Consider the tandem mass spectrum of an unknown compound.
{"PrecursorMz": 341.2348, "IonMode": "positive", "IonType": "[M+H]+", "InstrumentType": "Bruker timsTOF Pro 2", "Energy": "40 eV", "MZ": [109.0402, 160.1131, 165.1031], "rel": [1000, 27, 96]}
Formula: C20H28N4O
Smiles: Cc1nn(C(C)(C)C)cc1C(=O)NC1CCN(c2ccccc2)CC1
